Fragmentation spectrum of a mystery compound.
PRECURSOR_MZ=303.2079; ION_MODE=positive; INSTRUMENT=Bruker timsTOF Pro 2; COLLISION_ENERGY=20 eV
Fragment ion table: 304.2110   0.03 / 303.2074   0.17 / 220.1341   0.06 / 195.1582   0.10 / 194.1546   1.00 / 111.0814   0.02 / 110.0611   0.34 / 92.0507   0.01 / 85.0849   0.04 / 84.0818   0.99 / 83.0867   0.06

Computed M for [M+H]+: 303.2079 - 1.0073 = 302.2006
The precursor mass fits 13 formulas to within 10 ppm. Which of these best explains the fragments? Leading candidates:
C15H27FN2O3 +0.2 ppm, 91%
C11H26N8S +1.7 ppm, 80%
C18H26N2O2 +4.0 ppm, 93%
C15H30N2O2S -7.2 ppm, 91%
C11H23FN8O +9.1 ppm, 93%
Equal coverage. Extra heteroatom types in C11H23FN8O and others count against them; C18H26N2O2 stands (+4.0 ppm, RDBE 7).
Major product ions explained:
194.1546 C12H20NO+, loss of C6H7NO
110.0611 C6H8NO+, loss of C12H19NO
84.0818 C5H10N+, loss of C13H17NO2; tetrahydropyridinium (piperidine type)
83.0867 C6H11+, loss of C12H16N2O2
Rough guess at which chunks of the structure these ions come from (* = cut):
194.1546 *C1CCN(C(=O)C(C)C2CCC2)CC1
110.0611 *Oc1cc(C)ccn1
84.0818 *C1CCN(*)CC1
83.0867 *C(C)C1CCC1
It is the C18H26N2O2 compound drawn as Cc1ccnc(OC2CCN(C(=O)C(C)C3CCC3)CC2)c1.
